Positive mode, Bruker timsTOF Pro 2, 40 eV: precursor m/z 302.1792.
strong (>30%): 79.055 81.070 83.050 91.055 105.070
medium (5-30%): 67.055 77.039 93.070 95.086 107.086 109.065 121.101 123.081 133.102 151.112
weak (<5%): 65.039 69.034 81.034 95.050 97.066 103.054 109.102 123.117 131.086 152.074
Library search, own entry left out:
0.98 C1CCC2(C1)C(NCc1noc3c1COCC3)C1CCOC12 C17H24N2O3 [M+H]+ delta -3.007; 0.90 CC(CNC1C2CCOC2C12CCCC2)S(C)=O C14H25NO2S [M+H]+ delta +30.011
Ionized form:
[M+H]+
Monoisotopic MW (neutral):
301.1712
Q: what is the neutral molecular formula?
C15H27NO3S
Major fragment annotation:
105.070 C8H9+, 91.055 C7H7+, 83.050 C5H7O+, 81.070 C6H9+, 79.055 C6H7+
Best-matching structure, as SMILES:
CCS(=O)(=O)CC(C)NC1C2CCOC2C12CCCC2
